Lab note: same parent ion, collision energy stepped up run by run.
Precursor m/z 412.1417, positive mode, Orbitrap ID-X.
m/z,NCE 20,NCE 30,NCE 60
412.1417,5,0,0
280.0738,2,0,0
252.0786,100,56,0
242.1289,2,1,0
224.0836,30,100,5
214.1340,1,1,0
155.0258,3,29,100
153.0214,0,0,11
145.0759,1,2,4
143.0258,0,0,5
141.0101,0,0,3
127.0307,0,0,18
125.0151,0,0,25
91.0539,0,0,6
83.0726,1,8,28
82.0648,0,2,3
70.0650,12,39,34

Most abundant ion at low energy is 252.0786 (C13H15ClNO2+); at high energy it is 155.0258 (C8H8ClO+).
ADDUCT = [M+H]+
FRAGMENTS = 252.0786 C13H15ClNO2+, 224.0836 C12H15ClNO+, 155.0258 C8H8ClO+, 127.0307 C7H8Cl+, 125.0151 C7H6Cl+, 83.0726 C5H9N+, 70.0650 C4H8N+
FORMULA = C22H22ClN3O3
SMILES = Cc1cccc(-c2noc(C3CCCN3C(=O)COc3ccc(Cl)cc3C)n2)c1
NAME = 2-(4-CHLORO-2-METHYLPHENOXY)-1-{2-[3-(3-METHYLPHENYL)-1,2,4-OXADIAZOL-5-YL]PYRROLIDIN-1-YL}ETHAN-1-ONE
